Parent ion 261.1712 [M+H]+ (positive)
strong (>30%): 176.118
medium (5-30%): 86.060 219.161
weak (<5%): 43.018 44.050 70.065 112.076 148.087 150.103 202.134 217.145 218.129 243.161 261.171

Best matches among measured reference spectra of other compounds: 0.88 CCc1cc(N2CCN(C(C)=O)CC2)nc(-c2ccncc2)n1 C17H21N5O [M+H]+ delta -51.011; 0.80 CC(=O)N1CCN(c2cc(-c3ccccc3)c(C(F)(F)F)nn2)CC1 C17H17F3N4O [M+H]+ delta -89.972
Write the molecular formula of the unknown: C14H20N4O
Can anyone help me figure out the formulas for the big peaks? 219.161 C12H19N4+, 176.118 C10H14N3+, 150.103 C8H12N3+, 86.060 C4H8NO+
Structure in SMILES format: CC(=O)N1CCN(c2ncc3c(n2)CCCC3)CC1
MS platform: Orbitrap ID-X
Collision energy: NCE 45%
